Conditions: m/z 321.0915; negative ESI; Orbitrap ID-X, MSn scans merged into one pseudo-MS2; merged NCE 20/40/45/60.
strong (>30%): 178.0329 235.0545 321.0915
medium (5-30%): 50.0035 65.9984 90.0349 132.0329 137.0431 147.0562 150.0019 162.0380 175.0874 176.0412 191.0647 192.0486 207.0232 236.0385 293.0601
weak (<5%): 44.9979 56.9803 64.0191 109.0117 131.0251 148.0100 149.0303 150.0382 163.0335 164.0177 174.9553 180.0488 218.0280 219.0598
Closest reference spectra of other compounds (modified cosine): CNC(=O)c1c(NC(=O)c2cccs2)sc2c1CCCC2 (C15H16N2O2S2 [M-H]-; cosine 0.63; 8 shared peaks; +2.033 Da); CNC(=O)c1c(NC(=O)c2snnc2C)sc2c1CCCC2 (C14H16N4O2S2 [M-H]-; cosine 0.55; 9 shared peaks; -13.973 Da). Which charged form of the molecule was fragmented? [M-H]-. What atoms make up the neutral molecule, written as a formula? C15H18N2O4S. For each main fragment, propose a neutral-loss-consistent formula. 236.0385 C11H10NO3S-; 235.0545 C11H11N2O2S-; 207.0232 C9H7N2O2S-; 192.0486 C10H10NOS-; 178.0329 C9H8NOS-; 176.0412 C9H8N2S-; 162.0380 C9H8NS-; 150.0019 C7H4NOS-. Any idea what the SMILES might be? CNC(=O)c1c(NC(=O)C2=COCCO2)sc2c1CCCC2.
